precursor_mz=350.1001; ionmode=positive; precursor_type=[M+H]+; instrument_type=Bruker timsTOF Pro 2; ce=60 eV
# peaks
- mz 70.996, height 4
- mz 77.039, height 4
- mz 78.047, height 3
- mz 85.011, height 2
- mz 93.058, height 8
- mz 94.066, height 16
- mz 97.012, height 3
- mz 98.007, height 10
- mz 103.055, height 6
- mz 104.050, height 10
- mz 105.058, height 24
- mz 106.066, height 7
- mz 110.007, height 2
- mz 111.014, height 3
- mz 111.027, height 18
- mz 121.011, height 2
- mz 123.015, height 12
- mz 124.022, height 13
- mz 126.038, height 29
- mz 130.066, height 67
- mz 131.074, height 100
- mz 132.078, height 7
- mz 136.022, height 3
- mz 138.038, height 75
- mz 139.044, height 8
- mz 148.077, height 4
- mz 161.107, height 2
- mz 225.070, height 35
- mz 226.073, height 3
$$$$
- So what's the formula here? C16H19N3O2S2
- Suggested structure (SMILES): CNS(=O)(=O)c1ccc2c(c1)CCN2Cc1cnc(C2CC2)s1
- Compound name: 1-[(2-cyclopropyl-1,3-thiazol-5-yl)methyl]-N-methyl-2,3-dihydro-1H-indole-5-sulfonamide
